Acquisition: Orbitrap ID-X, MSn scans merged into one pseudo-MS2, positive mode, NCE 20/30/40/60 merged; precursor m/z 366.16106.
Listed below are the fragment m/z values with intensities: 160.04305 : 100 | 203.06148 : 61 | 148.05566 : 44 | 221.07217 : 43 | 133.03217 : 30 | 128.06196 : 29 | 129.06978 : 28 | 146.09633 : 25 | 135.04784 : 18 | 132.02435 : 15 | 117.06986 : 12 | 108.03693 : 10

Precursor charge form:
[M+H]+
Computed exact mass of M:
365.1540
Anyone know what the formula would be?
C21H20FN3O2
Q: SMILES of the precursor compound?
Cc1cc(F)ccc1-n1ccc(C(=O)N2CCc3ccccc3C2CO)n1
